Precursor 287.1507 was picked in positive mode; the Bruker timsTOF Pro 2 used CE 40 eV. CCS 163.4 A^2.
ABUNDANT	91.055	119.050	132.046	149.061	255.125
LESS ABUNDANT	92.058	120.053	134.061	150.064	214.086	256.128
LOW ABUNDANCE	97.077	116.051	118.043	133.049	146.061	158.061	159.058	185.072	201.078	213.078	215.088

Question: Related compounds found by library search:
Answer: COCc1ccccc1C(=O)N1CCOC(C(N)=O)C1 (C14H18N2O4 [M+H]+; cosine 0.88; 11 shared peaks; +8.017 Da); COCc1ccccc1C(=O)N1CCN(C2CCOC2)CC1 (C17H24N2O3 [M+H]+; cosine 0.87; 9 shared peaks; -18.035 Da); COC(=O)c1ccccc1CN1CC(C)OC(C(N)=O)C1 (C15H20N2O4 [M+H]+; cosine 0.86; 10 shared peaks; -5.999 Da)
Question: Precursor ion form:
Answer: [M+H]+
Question: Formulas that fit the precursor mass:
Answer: C7H20ClFN8O (+0.6 ppm), C15H18N4O2 (+1.6 ppm), C13H23N2O3P (-4.2 ppm), C11H24ClFN2O3 (-8.8 ppm); 23 CHNOPSFCl formulas within 10 ppm
Question: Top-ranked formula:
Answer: C15H18N4O2
Question: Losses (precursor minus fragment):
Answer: CH4O (methanol) to 255.125
Question: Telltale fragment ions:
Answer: 91.055 = benzyl/tropylium
Question: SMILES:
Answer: c1(COC)ccccc1C(=O)Nc1nnc2n1CCCC2
